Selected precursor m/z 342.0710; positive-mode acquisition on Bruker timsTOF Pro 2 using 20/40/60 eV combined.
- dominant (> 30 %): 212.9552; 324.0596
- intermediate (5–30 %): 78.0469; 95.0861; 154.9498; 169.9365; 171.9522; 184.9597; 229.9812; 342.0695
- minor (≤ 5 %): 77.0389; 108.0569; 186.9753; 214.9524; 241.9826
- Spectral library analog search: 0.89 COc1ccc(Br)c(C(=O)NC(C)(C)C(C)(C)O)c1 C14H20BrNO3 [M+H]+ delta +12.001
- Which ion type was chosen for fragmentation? [M+H]+
- Which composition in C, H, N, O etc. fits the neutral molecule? C15H20BrNO3
- Major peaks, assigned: 324.0596 C15H19BrNO2+, 212.9552 C8H6BrO2+, 184.9597 C7H6BrO+
- What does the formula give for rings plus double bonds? 6
- Please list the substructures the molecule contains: amide; alcohol; methoxy; benzene ring; aryl bromide
- What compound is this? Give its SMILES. COc1ccc(Br)c(C(=O)NCC2CCCCC2O)c1
